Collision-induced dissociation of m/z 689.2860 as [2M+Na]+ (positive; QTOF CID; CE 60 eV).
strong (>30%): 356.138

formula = C20H19N3O2
fragments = 356.138 C20H19N3NaO2+
